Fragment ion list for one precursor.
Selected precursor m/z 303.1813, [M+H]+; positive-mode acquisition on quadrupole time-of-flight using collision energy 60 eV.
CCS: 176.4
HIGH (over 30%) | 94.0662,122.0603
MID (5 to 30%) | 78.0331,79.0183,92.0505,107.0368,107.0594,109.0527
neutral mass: 302.1743
precursor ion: C16H23N4O2+
fragments: 122.0603 C7H8NO+, 94.0662 C6H8N+, 92.0505 C6H6N+, 79.0183 C5H3O+, 78.0331 C5H4N+
formula: C16H22N4O2
groups: alcohol; methoxy; tertiary amine; pyridine; pyrrolidine; pyrazole
smiles: COc1ccc(CN2CC(CO)C(c3cnn(C)c3)C2)cn1
name: [(3S,4R)-1-[(6-methoxypyridin-3-yl)methyl]-4-(1-methyl-1H-pyrazol-4-yl)pyrrolidin-3-yl]methanol
